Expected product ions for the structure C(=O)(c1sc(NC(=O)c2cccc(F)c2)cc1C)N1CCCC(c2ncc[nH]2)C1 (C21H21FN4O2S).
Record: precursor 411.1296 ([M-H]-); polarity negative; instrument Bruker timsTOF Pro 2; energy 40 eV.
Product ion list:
150.1036 <1000> (C8H12N3-),
234.0392 <720> (C12H9FNOS-),
411.1307 <416> (C21H20FN4O2S-),
260.0186 <58> (C13H7FNO2S-),
288.1057 <45>,
111.0150 <32>,
138.0014 <23> (C6H4NOS-),
148.0879 <20> (C8H10N3-)
